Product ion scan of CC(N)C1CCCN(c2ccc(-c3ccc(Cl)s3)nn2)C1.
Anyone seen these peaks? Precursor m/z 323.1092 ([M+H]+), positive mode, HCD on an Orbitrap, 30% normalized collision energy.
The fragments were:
323.109 19 C15H20ClN4S+
306.083 100 C15H17ClN3S+
294.083 3 C14H17ClN3S+
238.020 50 C10H9ClN3S+
224.004 6 C9H7ClN3S+
95.085 3 C7H11+
